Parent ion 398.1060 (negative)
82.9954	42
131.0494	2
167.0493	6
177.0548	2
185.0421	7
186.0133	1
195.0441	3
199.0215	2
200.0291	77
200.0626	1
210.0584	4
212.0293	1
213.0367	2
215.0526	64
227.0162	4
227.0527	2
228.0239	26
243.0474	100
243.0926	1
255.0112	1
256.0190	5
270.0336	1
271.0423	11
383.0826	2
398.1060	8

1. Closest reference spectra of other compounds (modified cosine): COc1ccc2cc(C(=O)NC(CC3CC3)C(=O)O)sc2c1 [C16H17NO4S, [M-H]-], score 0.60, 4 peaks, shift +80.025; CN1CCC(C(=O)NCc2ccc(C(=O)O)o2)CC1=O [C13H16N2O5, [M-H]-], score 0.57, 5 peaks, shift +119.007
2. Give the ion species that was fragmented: [M-H]-
3. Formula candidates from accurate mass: C9H21F4N7O2S2 (-0.4 ppm), C21H21NO5S (-1.9 ppm), C11H17ClF3N9O2 (-3.3 ppm), C16H24F3NO3S2 (-4.2 ppm), C25H21NS2 (+4.3 ppm); 81 CHNOPSFCl formulas within 5 ppm
4. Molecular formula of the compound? C21H21NO5S
5. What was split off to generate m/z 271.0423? C6H9NO2
6. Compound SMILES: COc1cccc(C2C(C(=O)c3cccs3)=C(O)C(=O)N2CC2CCCO2)c1
7. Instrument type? Orbitrap ID-X
8. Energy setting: NCE 45
